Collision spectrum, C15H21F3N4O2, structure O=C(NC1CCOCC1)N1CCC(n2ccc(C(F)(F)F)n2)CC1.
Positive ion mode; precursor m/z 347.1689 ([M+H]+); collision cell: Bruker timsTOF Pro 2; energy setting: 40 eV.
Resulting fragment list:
67.054 3
82.065 3
84.081 89
85.065 2
92.050 3
110.061 17
117.026 9
137.033 50
149.033 9
203.080 16
220.107 51
246.085 100
Ion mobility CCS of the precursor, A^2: 171.1
